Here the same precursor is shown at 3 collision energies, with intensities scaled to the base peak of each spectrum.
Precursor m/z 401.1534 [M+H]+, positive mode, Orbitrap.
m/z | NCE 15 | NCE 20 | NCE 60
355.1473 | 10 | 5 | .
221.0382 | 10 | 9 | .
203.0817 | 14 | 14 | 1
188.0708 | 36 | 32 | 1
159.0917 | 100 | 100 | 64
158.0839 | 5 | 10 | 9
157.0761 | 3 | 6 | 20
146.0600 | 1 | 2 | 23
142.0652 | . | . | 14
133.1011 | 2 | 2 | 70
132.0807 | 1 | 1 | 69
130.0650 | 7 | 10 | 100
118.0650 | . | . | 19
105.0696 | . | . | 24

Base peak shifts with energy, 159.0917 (C10H11N2+) first, then 130.0650 (C9H8N+) at the top of the ramp.
Fragments: 355.1473 C20H23N2O2S+; 203.0817 C11H11N2O2+; 188.0708 C11H10NO2+; 159.0917 C10H11N2+; 157.0761 C10H9N2+; 142.0652 C10H8N+; 133.1011 C10H13+; 132.0807 C9H10N+
Formula: C21H24N2O4S
Class: Benzenesulfonamides
Smiles: Cc1cc(C)c(C)c(S(=O)(=O)NC(Cc2c[nH]c3ccccc23)C(=O)O)c1C
